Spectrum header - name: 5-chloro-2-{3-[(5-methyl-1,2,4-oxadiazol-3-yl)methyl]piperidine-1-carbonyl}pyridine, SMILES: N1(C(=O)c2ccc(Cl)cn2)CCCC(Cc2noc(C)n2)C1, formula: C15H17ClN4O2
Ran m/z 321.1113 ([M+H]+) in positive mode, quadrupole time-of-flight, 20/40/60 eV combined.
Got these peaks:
111.995	999	C5H3ClN+
321.112	885	C15H18ClN4O2+
139.990	251	C6H3ClNO+
123.092	109	C7H11N2+
279.101	102	C13H16ClN4O+
76.019	87	C5H2N+
237.079	51	C12H14ClN2O+
262.076	50
Collision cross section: 172.0
